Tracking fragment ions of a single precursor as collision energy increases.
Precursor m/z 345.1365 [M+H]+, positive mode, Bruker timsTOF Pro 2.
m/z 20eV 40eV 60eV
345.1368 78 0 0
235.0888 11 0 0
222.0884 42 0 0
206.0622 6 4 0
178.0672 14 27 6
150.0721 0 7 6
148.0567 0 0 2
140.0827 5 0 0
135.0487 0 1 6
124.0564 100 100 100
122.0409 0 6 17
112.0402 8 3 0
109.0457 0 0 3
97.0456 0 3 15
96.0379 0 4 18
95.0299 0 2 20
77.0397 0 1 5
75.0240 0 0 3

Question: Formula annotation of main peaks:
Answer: 235.0888 C12H12FN2O2+; 222.0884 C10H12N3O3+; 178.0672 C10H9FNO+; 124.0564 C7H7FN+; 122.0409 C7H5FN+; 97.0456 C6H6F+; 95.0299 C6H4F+
Question: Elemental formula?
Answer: C17H17FN4O3
Question: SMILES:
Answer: O=C(NCc1nc(C2CC2)no1)C1CC(=O)N(c2ccc(F)cc2)C1
